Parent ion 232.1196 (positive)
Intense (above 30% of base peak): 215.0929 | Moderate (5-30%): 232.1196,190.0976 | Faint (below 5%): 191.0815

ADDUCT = [M+H]+
NEUTRAL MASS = 231.1120
FORMULA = C11H13N5O
SMILES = COc1ccc2c(C)nc(N=C(N)N)nc2c1
NAME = MPO-IN-28
INSTRUMENT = Orbitrap ID-X
COLLISION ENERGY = NCE 30%
